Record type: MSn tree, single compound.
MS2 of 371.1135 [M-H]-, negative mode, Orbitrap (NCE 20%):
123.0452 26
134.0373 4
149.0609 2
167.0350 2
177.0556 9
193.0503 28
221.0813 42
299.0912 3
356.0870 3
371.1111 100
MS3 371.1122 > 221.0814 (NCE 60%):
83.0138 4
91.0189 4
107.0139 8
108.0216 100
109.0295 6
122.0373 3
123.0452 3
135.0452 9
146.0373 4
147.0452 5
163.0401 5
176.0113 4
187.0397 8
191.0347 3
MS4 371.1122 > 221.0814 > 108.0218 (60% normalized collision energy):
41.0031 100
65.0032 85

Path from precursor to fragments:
C20H19O7- -(C8H6O3)-> C12H13O4- -(C6H9O2)-> C6H4O2-
Molecular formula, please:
C20H20O7
Please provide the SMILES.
Oc1ccc(C(=O)C2(C)OC2(C)C(=O)c2ccc(O)c(OC)c2)cc1OC
Which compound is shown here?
[3-(4-hydroxy-3-methoxybenzoyl)-2,3-dimethyloxiran-2-yl]-(4-hydroxy-3-methoxyphenyl)methanone
